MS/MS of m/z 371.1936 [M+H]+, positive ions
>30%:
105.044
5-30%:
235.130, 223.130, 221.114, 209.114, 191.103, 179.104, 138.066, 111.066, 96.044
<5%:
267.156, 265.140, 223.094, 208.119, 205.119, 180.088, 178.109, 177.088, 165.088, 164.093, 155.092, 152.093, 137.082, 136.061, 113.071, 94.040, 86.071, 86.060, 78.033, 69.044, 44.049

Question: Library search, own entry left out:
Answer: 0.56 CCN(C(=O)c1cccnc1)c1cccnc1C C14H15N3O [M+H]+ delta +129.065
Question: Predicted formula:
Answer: C17H22N8O2
Question: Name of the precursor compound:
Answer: 2,4-di(morpholin-4-yl)-6-((2E)-2-(pyridin-2-ylmethylidene)hydrazinyl)-1,3,5-triazine
Question: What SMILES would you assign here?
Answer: C(=NNc1nc(N2CCOCC2)nc(N2CCOCC2)n1)c1ccccn1
Question: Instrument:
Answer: Orbitrap ID-X
Question: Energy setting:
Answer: 60% (normalized)
